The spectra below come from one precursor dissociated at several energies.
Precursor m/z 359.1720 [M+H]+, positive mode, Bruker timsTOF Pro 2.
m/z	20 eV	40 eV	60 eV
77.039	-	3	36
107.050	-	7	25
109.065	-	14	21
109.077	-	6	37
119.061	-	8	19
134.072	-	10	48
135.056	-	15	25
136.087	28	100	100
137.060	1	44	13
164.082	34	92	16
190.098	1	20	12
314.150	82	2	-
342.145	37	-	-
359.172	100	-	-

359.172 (C18H23N4O4+) dominates at low energy and 136.087 (C7H10N3+) at high energy.
Peak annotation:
342.145 C18H20N3O4+, 314.150 C17H20N3O3+, 190.098 C10H12N3O+, 164.082 C8H10N3O+, 137.060 C8H9O2+, 136.087 C7H10N3+, 135.056 C7H7N2O+, 134.072 C7H8N3+
What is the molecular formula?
C18H22N4O4
Compound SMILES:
COc1ccc(OCCC(=O)N2CCc3c(cnn3C)C2C(N)=O)cc1
